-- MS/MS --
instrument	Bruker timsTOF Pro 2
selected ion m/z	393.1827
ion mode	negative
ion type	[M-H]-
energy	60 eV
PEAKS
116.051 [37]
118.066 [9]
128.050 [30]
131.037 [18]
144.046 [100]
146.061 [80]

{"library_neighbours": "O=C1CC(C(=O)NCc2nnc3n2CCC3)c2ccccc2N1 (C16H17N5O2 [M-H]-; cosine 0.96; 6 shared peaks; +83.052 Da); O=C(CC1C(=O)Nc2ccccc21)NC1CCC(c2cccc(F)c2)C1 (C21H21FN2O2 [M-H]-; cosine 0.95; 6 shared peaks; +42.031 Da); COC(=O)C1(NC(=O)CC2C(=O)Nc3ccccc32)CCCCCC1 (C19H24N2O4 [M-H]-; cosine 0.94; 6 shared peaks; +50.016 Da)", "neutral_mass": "394.1893", "formula": "C23H26N2O4", "precursor_ion": "C23H25N2O4-", "smiles": "O=C1CC(C(=O)NCc2ccc(COC3CCOCC3)cc2)c2ccccc2N1"}
